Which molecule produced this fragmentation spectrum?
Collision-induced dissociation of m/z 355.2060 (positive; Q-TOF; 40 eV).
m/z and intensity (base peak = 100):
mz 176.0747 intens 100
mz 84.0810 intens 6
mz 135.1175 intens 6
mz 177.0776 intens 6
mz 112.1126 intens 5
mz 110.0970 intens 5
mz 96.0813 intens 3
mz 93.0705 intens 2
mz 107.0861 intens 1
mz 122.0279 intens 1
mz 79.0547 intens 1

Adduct [M+H]+ -> M = 355.2060 - 1.0073 = 354.1987 Da
Candidates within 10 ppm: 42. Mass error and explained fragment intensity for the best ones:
C16H24F2N6O +2.1 ppm, 100%
C18H30N2O3S +2.9 ppm, 100%
C18H27FN2O4 +9.1 ppm, 100%
Tie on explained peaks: C18H30N2O3S vs C16H24F2N6O. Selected C18H30N2O3S at +2.9 ppm, RDBE 5.
Fragment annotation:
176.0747 C7H14NO2S+, loss of C11H17NO
135.1175 C10H15+, loss of C8H16N2O3S
112.1126 C7H14N+, loss of C11H17NO3S
110.0970 C7H12N+, loss of C11H19NO3S
84.0810 C5H10N+, loss of C13H21NO3S
Name: 2-(1,1-dioxo-1lambda6,2-thiazolidin-2-yl)-3-methyl-N-{tricyclo[5.2.1.0,2,6]decan-8-yl}butanamide; Formula: C18H30N2O3S; SMILES: CC(C)C(C(=O)NC1CC2CC1C1CCCC21)N1CCCS1(=O)=O
